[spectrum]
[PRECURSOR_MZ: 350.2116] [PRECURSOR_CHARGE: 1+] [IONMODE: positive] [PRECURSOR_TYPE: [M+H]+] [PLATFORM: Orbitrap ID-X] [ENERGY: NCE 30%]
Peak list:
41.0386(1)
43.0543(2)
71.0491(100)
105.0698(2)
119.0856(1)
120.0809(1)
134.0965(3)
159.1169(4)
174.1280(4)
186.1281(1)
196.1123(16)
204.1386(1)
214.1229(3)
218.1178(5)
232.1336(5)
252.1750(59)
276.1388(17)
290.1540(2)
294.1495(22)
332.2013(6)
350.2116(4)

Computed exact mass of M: 349.2042
Candidate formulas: C15H29ClFN5O (-0.4 ppm), C23H27NO2 (+0.4 ppm), C13H25F2N7O2 (+1.6 ppm), C17H33Cl2N3 (-2.4 ppm); 15 CHNOPSFCl formulas within 5 ppm
Molecular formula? C23H27NO2
Substructures: amide; benzene ring
Give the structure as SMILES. CC1(c2ccccc2)CC(C)(C)N(C(=O)C2CCCO2)c2ccccc21
What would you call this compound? 2,2,4-trimethyl-4-phenyl-1-(tetrahydro-2-furanylcarbonyl)-1,2,3,4-tetrahydroquinoline
